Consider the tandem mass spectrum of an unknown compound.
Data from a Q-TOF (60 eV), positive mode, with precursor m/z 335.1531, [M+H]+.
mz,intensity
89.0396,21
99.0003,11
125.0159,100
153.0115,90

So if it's [M+H]+, the molecule itself is 335.1531 - 1.0073 = 334.1458 Da.
54 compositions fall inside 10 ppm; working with C18H23ClN2O2 (+3.0 ppm; RDBE 8).
Annotated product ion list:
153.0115 C8H6ClO+, loss of C10H18N2O
125.0159 C7H6Cl+, loss of C11H18N2O2; chlorobenzyl
89.0396 C7H5+, loss of C11H19ClN2O2
The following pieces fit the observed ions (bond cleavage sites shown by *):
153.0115 *C(=O)c1ccc(C)cc1Cl
125.0159 *c1ccc(C)cc1Cl
89.0396 *c1ccc(C)cc1*
Compound: C1CC2CN(C(=O)c3ccc(C)cc3Cl)CC2CCN1C(C)=O; Formula: C18H23ClN2O2
Isomers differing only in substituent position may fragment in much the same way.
